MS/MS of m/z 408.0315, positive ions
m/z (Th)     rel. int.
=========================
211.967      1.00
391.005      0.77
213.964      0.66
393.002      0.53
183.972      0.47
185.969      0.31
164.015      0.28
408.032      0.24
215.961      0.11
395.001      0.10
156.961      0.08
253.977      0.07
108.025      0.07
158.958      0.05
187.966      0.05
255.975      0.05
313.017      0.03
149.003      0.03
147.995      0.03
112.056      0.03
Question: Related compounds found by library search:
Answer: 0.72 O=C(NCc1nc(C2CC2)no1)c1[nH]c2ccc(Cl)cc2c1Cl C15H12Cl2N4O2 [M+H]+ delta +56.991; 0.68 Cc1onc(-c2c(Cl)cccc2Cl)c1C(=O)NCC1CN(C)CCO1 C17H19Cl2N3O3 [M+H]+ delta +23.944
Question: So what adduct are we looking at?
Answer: [M+H]+
Question: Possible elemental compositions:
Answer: C18H12Cl2FN3O3 (+0.6 ppm), C11H13F3NO10P (+3.2 ppm), C12H11ClFN5O8 (-9.3 ppm); 238 CHNOPSFCl formulas within 10 ppm
Question: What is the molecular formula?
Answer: C18H12Cl2FN3O3
Question: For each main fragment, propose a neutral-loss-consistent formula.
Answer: 391.005 C18H10Cl2FN2O3+; 253.977 C11H6Cl2NO2+; 164.015 C8H3FNO2+
Question: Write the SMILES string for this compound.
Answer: Cc1onc(-c2ccc(Cl)cc2Cl)c1C(=O)Nc1ccc(F)c(C(N)=O)c1
Question: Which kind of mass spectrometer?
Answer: Bruker timsTOF Pro 2
Question: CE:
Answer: 20/40/60 eV combined
Question: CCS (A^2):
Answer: 193.6
